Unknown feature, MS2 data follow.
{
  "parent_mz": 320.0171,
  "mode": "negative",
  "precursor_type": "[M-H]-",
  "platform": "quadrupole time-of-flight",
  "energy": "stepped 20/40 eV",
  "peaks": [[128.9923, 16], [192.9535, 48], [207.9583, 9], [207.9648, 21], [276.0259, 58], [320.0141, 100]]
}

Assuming [M-H]-, subtracting the adduct gives 320.0171 + 1.0073 = 321.0244 Da for the neutral.
A 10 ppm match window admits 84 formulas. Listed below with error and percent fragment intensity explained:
C7H10F3N3O6S +0.4 ppm, 100%
C10H12NO9P -1.8 ppm, 100%
C12H13ClFNO4S +1.8 ppm, 100%
NOTE: C12H13ClFNO4S and C10H12NO9P tie on coverage -> reporting C12H13ClFNO4S (+1.8 ppm, RDBE 6)
Peak-by-peak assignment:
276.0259 C11H12ClFNO2S-, loss of carbon dioxide (CO2)
207.9648 C6H4ClFNO2S-, loss of C6H8O2
192.9535 C6H3ClFO2S-, loss of C6H9NO2
128.9923 C6H3ClF-, loss of C6H9NO4S
The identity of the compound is C1CN(S(=O)(=O)c2ccc(F)c(Cl)c2)CCC1C(=O)O, formula C12H13ClFNO4S.
